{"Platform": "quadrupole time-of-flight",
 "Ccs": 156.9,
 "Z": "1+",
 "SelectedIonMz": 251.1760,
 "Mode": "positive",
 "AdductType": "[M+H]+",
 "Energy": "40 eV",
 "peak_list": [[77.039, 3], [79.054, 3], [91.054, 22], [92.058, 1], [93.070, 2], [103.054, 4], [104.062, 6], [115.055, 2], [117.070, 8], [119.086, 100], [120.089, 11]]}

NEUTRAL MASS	250.1681
PRECURSOR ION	C14H23N2O2+
FRAGMENTS	119.086 C9H11+; 117.070 C9H9+; 104.062 C8H8+; 103.054 C8H7+; 91.054 C7H7+
DIAGNOSTIC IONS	91.054 = benzyl/tropylium; 77.039 = phenyl
FORMULA	C14H22N2O2
RDBE	5
GROUPS	amide, methoxy, tertiary amine, benzene ring
SMILES	COCCN(CC(N)=O)Cc1cc(C)ccc1C
